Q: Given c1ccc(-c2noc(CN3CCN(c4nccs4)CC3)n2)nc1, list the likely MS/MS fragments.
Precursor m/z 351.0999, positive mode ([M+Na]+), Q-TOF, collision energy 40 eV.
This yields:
strong (>30%): 82.0648 127.0329 153.0466 182.0751
medium (5-30%): 101.0158 111.0826
weak (<5%): 70.0638 80.0510 101.0193 112.0209 141.0336 141.0359
Ion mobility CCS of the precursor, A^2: 172.7
